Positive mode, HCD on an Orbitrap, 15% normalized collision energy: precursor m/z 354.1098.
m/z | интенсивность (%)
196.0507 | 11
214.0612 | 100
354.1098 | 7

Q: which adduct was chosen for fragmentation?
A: [M+H]+
Q: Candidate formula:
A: C19H11N7O
Q: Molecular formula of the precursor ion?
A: C19H12N7O+
Q: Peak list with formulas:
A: 196.0507 C11H6N3O+
Q: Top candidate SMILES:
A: N#Cc1cccc(-n2ccc(-c3nc(-c4n[nH]c5ccccc45)no3)n2)c1
